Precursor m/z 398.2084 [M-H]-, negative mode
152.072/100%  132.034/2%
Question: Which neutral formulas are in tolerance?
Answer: C22H29N3O4 (-0.3 ppm), C16H30N7O3P (+2.3 ppm), C20H34FN3S2 (-5.4 ppm); 63 CHNOPSFCl formulas within 10 ppm
Question: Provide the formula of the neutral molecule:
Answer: C22H29N3O4
Question: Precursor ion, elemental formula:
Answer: C22H28N3O4-
Question: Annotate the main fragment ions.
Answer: 152.072 C8H10NO2-
Question: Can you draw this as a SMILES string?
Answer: CC(C(=O)NCc1cccnc1OC1CCCC1)N1C(=O)C2CCCCC2C1=O
Question: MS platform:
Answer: Bruker timsTOF Pro 2
Question: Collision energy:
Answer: 60 eV
Question: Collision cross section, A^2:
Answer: 200.0
